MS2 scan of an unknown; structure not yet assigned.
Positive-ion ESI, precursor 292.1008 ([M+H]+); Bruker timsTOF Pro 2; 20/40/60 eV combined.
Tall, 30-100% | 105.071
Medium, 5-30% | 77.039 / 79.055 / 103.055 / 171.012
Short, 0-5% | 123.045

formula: C15H17NO3S
smiles: COc1ccccc1S(=O)(=O)NCCc1ccccc1
name: 2-methoxy-N-(2-phenylethyl)benzene-1-sulfonamide
